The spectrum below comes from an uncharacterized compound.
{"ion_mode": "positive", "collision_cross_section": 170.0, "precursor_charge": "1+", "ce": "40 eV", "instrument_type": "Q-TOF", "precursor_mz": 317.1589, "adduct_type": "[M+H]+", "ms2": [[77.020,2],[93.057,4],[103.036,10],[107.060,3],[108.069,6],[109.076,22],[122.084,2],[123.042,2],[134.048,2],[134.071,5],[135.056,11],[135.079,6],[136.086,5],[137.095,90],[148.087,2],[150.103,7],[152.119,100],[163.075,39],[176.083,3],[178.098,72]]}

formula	C14H19F3N4O
smiles	Cc1ccc(NC(=O)NC2(C(F)(F)F)CCC2)c(N(C)C)n1
